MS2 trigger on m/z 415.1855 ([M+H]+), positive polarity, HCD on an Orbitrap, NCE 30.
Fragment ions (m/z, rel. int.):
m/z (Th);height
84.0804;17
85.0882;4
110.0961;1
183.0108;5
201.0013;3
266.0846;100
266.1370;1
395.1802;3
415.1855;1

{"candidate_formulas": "C16H27FN8S2 (-0.5 ppm), C17H33Cl2FN4S (-1.2 ppm), C23H27FN2O2S (+1.2 ppm), C20H28F2N2O3S (-1.6 ppm), C18H22F4N6O (-2.2 ppm); 67 CHNOPSFCl formulas within 5 ppm", "formula": "C20H28F2N2O3S", "fragments": "266.0846 C13H16NO3S+; 183.0108 C8H7O3S+; 84.0804 C5H10N+", "diagnostic_ions": "84.0804 = tetrahydropyridinium (piperidine type)", "smiles": "C1CCCN(S(=O)(=O)c2ccc(C)c(C(=O)NCC3CCC(F)(F)CC3)c2)C1"}
